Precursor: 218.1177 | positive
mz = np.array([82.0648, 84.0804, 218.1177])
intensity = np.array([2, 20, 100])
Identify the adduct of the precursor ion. [M+H]+. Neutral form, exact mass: 217.1103. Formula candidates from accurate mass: C13H15NO2 (+0.7 ppm), C6H15N7S (-2.5 ppm), C10H16FNO3 (-4.6 ppm), C8H16ClN5 (+4.6 ppm). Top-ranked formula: C13H15NO2. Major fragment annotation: 84.0804 C5H10N+. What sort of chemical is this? Organoheterocyclic compounds > Indolizidines. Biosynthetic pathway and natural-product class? Alkaloids > Lysine alkaloids. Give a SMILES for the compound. O=C1C=C2C=CC3CC2(O1)C1CCCCN31. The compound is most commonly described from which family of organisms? Phyllanthaceae. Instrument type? Orbitrap ID-X. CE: NCE 20.
